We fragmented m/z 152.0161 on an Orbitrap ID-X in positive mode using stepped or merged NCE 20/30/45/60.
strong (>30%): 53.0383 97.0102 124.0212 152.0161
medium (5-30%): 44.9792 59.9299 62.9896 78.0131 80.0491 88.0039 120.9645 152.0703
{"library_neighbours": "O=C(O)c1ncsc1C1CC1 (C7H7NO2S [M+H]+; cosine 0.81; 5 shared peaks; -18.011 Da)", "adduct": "[M+H-H2O]+", "formula": "C7H7NO2S", "rdbe": "5", "groups": "carboxylic acid, thiazole", "name": "4-cyclopropyl-1,3-thiazole-5-carboxylic acid", "smiles": "O=C(O)c1scnc1C1CC1"}
